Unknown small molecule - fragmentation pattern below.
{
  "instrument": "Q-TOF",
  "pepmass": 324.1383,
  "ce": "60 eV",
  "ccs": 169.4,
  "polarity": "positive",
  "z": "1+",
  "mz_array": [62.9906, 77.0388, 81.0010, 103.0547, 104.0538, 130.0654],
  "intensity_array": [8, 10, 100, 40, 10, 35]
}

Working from [M+H]+: M = 324.1383 - 1.0073 = 323.1310 Da.
There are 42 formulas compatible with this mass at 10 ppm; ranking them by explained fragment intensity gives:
C15H21N3O3S +2.0 ppm, 100%
C13H18FN7S -5.6 ppm, 96%
C15H19ClFN5 -0.9 ppm, 91%
C18H17F4N +4.1 ppm, 91%
C16H14FN7 +4.8 ppm, 91%
A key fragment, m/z 62.9906, matches CH3OS+ derived from C15H21N3O3S and has no counterpart in C13H18FN7S.
C15H21N3O3S explains the most fragment signal, so it is taken as the formula (+2.0 ppm, 7 rings plus double bonds).
MS2 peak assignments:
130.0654 C9H8N+, loss of C6H14N2O3S
104.0538 C4H10NS+, loss of C11H12N2O3
103.0547 C8H7+, loss of C7H15N3O3S
81.0010 CH5O2S+, loss of C14H17N3O
77.0388 C6H5+, loss of C9H17N3O3S; phenyl
Product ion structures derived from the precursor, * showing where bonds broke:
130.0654 *CCc1cccc(C#N)c1
103.0547 *CCc1cccc(*)c1
81.0010 *S(C)(=O)=O
77.0388 *c1cccc(*)c1
Top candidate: 1-[2-(3-cyanophenyl)ethyl]-3-(4-methanesulfonylbutan-2-yl)urea, C15H21N3O3S, SMILES CC(CCS(C)(=O)=O)NC(=O)NCCc1cccc(C#N)c1
